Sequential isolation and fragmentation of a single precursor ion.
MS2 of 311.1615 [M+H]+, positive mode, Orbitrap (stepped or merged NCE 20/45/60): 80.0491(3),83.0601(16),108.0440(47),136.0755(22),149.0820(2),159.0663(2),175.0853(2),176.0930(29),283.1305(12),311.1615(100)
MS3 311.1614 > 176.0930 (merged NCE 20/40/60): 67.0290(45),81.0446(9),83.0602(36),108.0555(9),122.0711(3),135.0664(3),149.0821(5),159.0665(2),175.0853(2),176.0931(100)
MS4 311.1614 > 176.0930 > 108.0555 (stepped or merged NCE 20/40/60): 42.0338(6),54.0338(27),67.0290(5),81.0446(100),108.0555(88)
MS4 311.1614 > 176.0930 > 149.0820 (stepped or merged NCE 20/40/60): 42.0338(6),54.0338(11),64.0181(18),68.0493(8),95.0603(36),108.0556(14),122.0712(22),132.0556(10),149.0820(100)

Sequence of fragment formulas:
C16H19N6O+ -(C8H9NO)-> C8H10N5+ -(C3H4N2)-> C5H6N3+
C16H19N6O+ -(C8H9NO)-> C8H10N5+ -(CHN)-> C7H9N4+
{"formula": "C16H18N6O", "smiles": "CCOc1ccc(CNc2cc(-n3ccnc3C)ncn2)cn1"}
